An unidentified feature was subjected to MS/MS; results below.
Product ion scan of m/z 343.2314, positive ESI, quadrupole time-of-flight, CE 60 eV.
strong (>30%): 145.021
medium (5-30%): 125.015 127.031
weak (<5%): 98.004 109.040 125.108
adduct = [M+H]+
formula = C17H28F2N4O
smiles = CC(C)Cn1cc(C(F)F)c(C(=O)N2CCCN(C(C)C)CC2)n1
